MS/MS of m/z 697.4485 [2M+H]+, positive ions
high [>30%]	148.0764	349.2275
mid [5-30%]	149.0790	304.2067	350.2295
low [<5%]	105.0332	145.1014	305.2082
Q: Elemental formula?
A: C23H28N2O
Q: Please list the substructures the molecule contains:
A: amide, primary amine, benzene ring
Q: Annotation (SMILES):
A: Cc1ccccc1C1CC(N(C(=O)c2ccc(C(C)N)cc2)C2CC2)C1
Q: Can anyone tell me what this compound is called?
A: 4-(1-aminoethyl)-N-cyclopropyl-N-[3-(2-methylphenyl)cyclobutyl]benzamide
Q: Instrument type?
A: Bruker timsTOF Pro 2
Q: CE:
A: 40 eV
Q: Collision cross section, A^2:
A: 270.9
